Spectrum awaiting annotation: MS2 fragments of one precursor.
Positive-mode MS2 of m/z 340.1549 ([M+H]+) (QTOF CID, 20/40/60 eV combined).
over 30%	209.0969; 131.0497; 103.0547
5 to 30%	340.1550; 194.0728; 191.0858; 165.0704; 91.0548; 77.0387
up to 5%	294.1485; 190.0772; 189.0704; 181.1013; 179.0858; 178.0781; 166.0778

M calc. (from [M+H]+): 340.1549 - 1.0073 = 339.1476 Da
The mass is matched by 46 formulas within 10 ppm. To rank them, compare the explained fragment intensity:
C18H18FN5O -5.6 ppm, 100%
C20H21NO4 +1.7 ppm, 99%
C13H18FN7O3 +6.2 ppm, 98%
C20H22ClN3 -7.7 ppm, 98%
C18H18FN5O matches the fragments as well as C20H21NO4; still, the formula is C20H21NO4 (+1.7 ppm, RDBE 11).
Annotated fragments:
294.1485 C19H20NO2+, loss of formic acid (or H2O + CO) (CH2O2)
209.0969 C15H13O+, loss of C5H9NO3
191.0858 C15H11+, loss of C5H11NO4
131.0497 C9H7O+, loss of C11H15NO3
103.0547 C8H7+, loss of C12H15NO4
91.0548 C7H7+, loss of C13H15NO4; benzyl/tropylium
77.0387 C6H5+, loss of C14H17NO4; phenyl
It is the C20H21NO4 compound drawn as O=C(O)C1CN(C(=O)c2ccccc2CCc2ccccc2)CCO1.
